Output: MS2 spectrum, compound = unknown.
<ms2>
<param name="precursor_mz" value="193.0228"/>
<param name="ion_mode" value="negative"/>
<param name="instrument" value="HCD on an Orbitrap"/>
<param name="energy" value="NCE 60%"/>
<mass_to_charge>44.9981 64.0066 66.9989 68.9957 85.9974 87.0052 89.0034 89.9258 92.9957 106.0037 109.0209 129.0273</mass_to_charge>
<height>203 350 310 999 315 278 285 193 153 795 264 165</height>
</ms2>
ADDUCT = [M-H]-
FORMULA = C6H5F3N2O2
SMILES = Cn1ncc(C(=O)O)c1C(F)(F)F
